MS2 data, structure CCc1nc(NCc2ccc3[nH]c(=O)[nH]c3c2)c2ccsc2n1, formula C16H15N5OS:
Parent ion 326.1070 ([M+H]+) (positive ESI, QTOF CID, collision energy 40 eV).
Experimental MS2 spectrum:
# above 30% of base peak
147.0561, 180.0599
# 5-30%
163.0331
